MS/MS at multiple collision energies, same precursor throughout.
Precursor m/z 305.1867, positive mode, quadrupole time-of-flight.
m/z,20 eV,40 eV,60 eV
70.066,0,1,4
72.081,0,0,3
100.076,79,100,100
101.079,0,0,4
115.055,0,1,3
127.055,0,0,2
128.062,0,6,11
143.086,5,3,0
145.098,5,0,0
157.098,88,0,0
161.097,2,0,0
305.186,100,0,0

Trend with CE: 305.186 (C17H25N2O3+) dominant early, 100.076 (C5H10NO+) dominant late.
Adduct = [M+H]+
Fragments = 157.098 C7H13N2O2+; 128.062 C10H8+; 100.076 C5H10NO+
Formula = C17H24N2O3
Smiles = O=C(CN1CCOCC1)NCC1CCOC1c1ccccc1
Name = 2-(morpholin-4-yl)-N-{[(2S,3R)-2-phenyloxolan-3-yl]methyl}acetamide
